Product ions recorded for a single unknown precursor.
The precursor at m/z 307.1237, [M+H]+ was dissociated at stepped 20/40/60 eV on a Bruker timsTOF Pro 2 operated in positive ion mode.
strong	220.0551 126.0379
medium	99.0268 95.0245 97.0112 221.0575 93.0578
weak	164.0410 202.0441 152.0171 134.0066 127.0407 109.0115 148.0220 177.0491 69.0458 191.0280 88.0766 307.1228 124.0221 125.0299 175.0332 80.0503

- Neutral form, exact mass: 306.1150
- What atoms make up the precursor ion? C14H19N4O2S+
- Major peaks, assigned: 220.0551 C10H10N3OS+, 126.0379 C6H8NS+, 99.0268 C5H7S+
- What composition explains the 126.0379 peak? C6H8NS+
- What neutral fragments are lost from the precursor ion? C4H9NO (morpholine) to 220.0551
- What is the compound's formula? C14H18N4O2S
- Double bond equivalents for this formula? 8
- Can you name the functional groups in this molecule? amide, tertiary amine, morpholine, thiophene, imidazole
- Identify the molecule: N-[2-(morpholin-4-yl)-2-(thiophen-2-yl)ethyl]-1H-imidazole-2-carboxamide
- Enter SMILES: O=C(NCC(c1cccs1)N1CCOCC1)c1ncc[nH]1
